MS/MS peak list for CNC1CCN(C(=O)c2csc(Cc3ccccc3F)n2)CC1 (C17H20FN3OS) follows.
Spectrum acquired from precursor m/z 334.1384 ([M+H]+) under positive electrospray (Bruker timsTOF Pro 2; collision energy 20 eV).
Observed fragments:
>30%: [251.066 334.139]
5-30%: [84.081 220.024 303.097]
Ion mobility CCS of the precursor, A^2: 168.6
